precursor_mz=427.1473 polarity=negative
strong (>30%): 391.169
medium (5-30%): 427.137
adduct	[M+Cl]-
candidate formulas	C17H29FN2O5S (-0.6 ppm), C12H30ClFN6O3S (+1.6 ppm), C10H29FN8O3S2 (-2.3 ppm), C20H28N2O4S (+2.3 ppm), C16H28N2O9 (-4.0 ppm); 53 CHNOPSFCl formulas within 5 ppm
formula	C20H28N2O4S
fragments	391.169 C20H27N2O4S-
rdbe	8
groups	amide, ketone, sulfonamide, benzene ring
smiles	Cc1ccc(S(=O)(=O)N(C)C)cc1NC(=O)C12CCC(C)(C(=O)C1)C2(C)C
instrument	Orbitrap ID-X
collision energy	15% (normalized)
